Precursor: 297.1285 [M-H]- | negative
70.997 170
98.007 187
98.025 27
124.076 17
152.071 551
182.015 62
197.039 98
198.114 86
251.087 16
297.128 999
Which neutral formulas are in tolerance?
C14H22N2O3S (+2.2 ppm), C12H27O4PS (-3.3 ppm), C13H27ClO3S (-3.9 ppm), C11H21ClF2N4O (-4.8 ppm); 31 CHNOPSFCl formulas within 10 ppm
What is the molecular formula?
C14H22N2O3S
Label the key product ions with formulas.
198.114 C10H16NO3-; 197.039 C8H9N2O2S-; 182.015 C7H6N2O2S-; 152.071 C8H10NO2-; 98.007 C4H4NS-
Functional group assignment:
amide, alcohol, thiazole
Deduced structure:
c1(C(=O)NC2(CO)CC(OCC)C2(C)C)scnc1C
Instrument:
Bruker timsTOF Pro 2
Energy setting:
stepped 20/40/60 eV
CCS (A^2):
172.3
